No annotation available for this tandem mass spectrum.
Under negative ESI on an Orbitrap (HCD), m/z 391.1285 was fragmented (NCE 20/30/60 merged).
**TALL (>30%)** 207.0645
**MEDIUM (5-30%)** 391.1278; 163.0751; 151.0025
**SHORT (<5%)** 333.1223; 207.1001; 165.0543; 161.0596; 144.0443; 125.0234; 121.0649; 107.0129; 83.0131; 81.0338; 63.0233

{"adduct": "[M-H]-", "formula": "C22H20N2O5", "smiles": "CC1(C)CC(=O)c2c(O)cc(OCC(=O)Nc3cccc4ncccc34)cc2O1"}
